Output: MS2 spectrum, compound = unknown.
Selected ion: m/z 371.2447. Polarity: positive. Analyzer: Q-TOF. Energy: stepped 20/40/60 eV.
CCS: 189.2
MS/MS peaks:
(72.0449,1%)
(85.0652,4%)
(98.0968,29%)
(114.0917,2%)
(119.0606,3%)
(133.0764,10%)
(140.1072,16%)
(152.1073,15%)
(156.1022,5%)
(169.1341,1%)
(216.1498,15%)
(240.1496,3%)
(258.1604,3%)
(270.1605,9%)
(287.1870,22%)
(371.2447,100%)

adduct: [M+H]+
neutral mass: 370.2369
precursor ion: C21H31N4O2+
formula: C21H30N4O2
smiles: CC(C)CC(=O)NCCC(=O)N1CCCC(Cn2cnc3ccccc32)C1
